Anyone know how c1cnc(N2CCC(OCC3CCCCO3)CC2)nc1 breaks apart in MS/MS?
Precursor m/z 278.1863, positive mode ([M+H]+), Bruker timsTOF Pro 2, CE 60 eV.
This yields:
79.029:66 81.045:18 92.050:3 93.047:2 94.041:5 96.056:7 106.040:11 107.061:9 108.056:100 117.045:2 120.056:11 122.073:2 133.064:7 134.072:73 146.073:6 147.079:4 160.086:2 162.103:3
CCS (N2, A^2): 159.3
